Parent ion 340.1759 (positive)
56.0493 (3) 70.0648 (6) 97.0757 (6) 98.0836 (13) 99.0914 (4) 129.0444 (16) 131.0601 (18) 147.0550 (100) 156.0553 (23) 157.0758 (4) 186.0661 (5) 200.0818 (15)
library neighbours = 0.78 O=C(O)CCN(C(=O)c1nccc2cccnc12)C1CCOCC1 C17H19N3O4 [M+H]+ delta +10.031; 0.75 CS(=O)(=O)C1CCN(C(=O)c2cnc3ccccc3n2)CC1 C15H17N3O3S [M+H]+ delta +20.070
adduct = [M+H]+
formula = C18H21N5O2
fragments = 200.0818 C11H10N3O+, 186.0661 C10H8N3O+, 156.0553 C9H6N3+, 131.0601 C8H7N2+, 129.0444 C8H5N2+, 98.0836 C5H10N2+, 97.0757 C5H9N2+, 70.0648 C4H8N+
smiles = C=CCNC(=O)CN1CCN(C(=O)c2nccc3cccnc23)CC1
instrument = Orbitrap ID-X
collision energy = NCE 60
